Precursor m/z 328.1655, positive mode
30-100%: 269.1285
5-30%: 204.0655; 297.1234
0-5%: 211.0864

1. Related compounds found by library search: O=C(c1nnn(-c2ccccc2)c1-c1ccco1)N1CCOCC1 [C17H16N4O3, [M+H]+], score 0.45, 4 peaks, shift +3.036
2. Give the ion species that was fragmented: [M+H]+
3. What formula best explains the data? C18H21N3O3
4. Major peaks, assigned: 297.1234 C17H17N2O3+, 269.1285 C16H17N2O2+
5. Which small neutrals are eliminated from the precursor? CH5N (methylamine) to 297.1234
6. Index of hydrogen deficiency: 10
7. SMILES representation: CNC(=O)C1(NC(=O)c2cc3ccccc3c(OC)n2)CCCC1
8. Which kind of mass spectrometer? Orbitrap ID-X
9. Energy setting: NCE 20%
